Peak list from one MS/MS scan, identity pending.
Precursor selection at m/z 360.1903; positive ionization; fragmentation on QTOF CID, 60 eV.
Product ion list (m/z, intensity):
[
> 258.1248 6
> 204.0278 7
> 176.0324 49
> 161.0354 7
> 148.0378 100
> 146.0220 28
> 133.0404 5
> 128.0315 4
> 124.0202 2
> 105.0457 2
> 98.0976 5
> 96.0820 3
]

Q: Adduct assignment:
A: [M+H]+
Q: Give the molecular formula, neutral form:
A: C17H24F3N3O2
Q: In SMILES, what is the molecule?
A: N(CC1CCCN(C(C)C)C1)C(=O)Cn1cccc(C(F)(F)F)c1=O
